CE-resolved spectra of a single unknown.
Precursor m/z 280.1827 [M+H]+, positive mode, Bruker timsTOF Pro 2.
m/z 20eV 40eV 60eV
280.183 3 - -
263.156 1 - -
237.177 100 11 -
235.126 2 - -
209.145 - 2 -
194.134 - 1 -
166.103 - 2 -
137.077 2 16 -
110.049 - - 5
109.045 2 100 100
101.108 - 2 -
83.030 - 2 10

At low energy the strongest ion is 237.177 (C14H22FN2+), but at high energy 109.045 (C7H6F+) outgrows it.
fragments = 237.177 C14H22FN2+; 137.077 C9H10F+; 109.045 C7H6F+
formula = C15H22FN3O
smiles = CC(CN1CCCN(C(N)=O)CC1)c1ccc(F)cc1
